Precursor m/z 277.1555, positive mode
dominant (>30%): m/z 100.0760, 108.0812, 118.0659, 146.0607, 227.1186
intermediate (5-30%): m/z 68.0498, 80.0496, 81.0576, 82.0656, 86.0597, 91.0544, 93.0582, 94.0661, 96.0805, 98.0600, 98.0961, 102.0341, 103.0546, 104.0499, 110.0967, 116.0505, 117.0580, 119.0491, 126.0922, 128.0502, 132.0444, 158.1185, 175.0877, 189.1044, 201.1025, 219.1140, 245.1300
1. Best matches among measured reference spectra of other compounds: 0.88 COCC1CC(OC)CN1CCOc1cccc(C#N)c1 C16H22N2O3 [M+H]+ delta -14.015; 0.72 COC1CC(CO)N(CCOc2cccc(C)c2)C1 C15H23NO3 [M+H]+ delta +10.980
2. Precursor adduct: [M+H]+
3. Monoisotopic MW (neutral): 276.1474
4. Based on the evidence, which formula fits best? C15H20N2O3
5. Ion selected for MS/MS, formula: C15H21N2O3+
6. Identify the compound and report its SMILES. COC1CC(CO)N(CCOc2cccc(C#N)c2)C1
7. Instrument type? Bruker timsTOF Pro 2
8. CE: 40 eV
9. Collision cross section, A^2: 170.3
